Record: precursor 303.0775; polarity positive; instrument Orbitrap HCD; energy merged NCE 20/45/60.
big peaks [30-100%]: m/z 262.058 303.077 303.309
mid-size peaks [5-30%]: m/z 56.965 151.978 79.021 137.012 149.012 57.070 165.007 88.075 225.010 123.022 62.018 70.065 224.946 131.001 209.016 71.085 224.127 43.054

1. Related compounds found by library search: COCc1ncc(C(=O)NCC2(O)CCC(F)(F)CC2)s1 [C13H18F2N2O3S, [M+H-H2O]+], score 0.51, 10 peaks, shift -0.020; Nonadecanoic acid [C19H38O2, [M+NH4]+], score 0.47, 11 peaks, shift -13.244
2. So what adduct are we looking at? [M+Na]+
3. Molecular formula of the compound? C13H16N2O3S
4. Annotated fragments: 225.010 C10H6N2NaOS+; 70.065 C4H8N+; 57.070 C4H9+
5. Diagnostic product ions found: 70.065 = pyrrolinium (proline/pyrrolidine immonium); 57.070 = butyl cation
6. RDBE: 7
7. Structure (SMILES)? O=C(O)C1CC2CCCCC2N1C(=O)c1cscn1
